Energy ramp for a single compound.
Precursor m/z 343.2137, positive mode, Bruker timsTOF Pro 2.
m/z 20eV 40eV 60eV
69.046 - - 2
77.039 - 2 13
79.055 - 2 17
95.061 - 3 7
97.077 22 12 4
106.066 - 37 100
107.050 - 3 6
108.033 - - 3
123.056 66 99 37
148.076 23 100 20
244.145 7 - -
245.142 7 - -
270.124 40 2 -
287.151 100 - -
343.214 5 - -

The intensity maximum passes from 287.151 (C15H19N4O2+) at low energy to 106.066 (C7H8N+) at high energy.
{"adduct": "[M+H]+", "fragments": "287.151 C15H19N4O2+; 270.124 C15H16N3O2+; 148.076 C9H10NO+; 123.056 C6H7N2O+; 106.066 C7H8N+; 97.077 C5H9N2+; 79.055 C6H7+; 77.039 C6H5+", "formula": "C19H26N4O2", "smiles": "CCc1c(C(=O)NCc2cccc(NC(C)=O)c2)cnn1C(C)(C)C", "name": "1-tert-butyl-N-[(3-acetamidophenyl)methyl]-5-ethyl-1H-pyrazole-4-carboxamide"}
